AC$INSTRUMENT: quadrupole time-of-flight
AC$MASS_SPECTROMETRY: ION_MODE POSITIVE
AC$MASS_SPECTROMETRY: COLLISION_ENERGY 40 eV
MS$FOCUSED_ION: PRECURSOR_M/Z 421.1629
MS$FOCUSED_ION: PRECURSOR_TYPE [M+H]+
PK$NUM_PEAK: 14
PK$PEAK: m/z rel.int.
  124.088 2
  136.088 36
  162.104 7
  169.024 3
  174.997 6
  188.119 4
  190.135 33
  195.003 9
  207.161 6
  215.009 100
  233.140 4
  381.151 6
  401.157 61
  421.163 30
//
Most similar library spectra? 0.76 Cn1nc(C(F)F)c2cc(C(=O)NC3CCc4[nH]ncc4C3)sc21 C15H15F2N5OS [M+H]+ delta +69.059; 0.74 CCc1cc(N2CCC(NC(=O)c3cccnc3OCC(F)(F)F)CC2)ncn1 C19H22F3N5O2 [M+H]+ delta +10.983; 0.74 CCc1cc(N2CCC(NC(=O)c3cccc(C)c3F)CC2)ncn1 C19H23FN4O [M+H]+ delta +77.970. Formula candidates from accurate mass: C19H22F2N6OS (+2.9 ppm), C23H24ClF3N2 (-5.7 ppm), C14H33N2O6PS2 (+9.2 ppm); 188 CHNOPSFCl formulas within 10 ppm. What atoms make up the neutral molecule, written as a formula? C19H22F2N6OS. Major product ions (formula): 401.157 C19H22FN6OS+; 215.009 C8H5F2N2OS+; 195.003 C8H4FN2OS+. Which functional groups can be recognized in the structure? amide; piperidine; thiophene; pyrazole; pyrimidine. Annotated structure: CCc1cc(N2CCC(NC(=O)c3cc4c(C(F)F)nn(C)c4s3)CC2)ncn1.
